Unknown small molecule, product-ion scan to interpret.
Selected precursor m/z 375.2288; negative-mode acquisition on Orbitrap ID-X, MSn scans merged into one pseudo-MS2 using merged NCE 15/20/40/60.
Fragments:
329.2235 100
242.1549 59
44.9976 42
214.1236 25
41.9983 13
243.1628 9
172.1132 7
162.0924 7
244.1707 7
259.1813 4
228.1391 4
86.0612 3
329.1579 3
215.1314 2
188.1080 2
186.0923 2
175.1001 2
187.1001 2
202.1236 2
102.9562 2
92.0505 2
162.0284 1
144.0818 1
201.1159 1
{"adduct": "[M+HCOO]-", "formula": "C20H30N2O2", "smiles": "CC(C)NC(=O)C1(c2ccc(NC(=O)C(C)C)cc2)CCCCC1"}
